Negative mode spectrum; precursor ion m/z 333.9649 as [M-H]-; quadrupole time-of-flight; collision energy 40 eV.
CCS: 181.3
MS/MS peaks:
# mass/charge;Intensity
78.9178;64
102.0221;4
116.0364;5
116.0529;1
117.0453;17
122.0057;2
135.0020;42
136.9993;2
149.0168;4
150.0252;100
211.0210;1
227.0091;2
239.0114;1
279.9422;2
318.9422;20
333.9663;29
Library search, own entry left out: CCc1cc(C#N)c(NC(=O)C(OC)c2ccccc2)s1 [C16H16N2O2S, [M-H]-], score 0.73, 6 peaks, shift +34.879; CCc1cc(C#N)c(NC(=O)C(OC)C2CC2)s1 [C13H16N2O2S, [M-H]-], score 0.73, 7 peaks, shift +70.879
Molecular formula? C13H10BrN3OS
Fragment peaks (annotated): 150.0252 C7H6N2S-, 135.0020 C6H3N2S-, 78.9178 Br-
Anything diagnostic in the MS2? 78.9178 = bromide
Assigned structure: CCc1cc(C#N)c(NC(=O)c2ccc(Br)cn2)s1
